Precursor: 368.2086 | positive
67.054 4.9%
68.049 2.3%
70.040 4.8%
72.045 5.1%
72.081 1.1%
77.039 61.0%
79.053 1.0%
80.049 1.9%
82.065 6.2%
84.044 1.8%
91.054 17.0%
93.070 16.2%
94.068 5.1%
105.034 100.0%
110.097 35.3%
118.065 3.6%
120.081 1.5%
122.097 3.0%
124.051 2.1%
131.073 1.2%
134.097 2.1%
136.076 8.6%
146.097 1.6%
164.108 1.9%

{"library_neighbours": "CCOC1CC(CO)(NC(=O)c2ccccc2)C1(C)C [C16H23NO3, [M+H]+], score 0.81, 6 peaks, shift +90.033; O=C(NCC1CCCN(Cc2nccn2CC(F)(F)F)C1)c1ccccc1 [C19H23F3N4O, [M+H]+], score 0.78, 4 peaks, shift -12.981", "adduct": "[M+H]+", "neutral_mass": "367.2008", "candidate_formulas": "C15H28F3N5S (-1.2 ppm), C14H31Cl2N7 (-1.3 ppm), C20H25N5O2 (+1.4 ppm), C12H30ClN9S (-5.5 ppm), C17H35ClNO3P (-8.1 ppm); 35 CHNOPSFCl formulas within 10 ppm", "formula": "C20H25N5O2", "precursor_ion": "C20H26N5O2+", "fragments": "136.076 C8H10NO+, 110.097 C7H12N+, 105.034 C7H5O+, 93.070 C7H9+, 91.054 C7H7+, 82.065 C5H8N+, 77.039 C6H5+, 72.045 C3H6NO+", "rdbe": "11", "name": "N-methyl-N-{8-[3-(1H-1,2,4-triazol-1-yl)propanoyl]-8-azabicyclo[3.2.1]octan-3-yl}benzamide", "smiles": "CN(C(=O)c1ccccc1)C1CC2CCC(C1)N2C(=O)CCn1cncn1", "instrument": "Bruker timsTOF Pro 2", "collision_energy": "60 eV", "ccs": "184.8"}
